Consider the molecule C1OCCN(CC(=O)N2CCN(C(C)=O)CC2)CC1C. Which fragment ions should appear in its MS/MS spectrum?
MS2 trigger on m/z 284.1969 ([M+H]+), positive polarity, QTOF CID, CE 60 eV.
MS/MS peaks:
70.066  105 <C4H8N+>
71.074  96 <C4H9N+>
72.082  462 <C4H10N+>
82.066  49 <C5H8N+>
84.082  61 <C5H10N+>
85.065  38 <C5H9O+>
86.061  190 <C4H8NO+>
96.082  63 <C6H10N+>
98.097  253 <C6H12N+>
99.068  132 <C5H9NO+>
110.096  38 <C7H12N+>
128.108  999 <C7H14NO+>
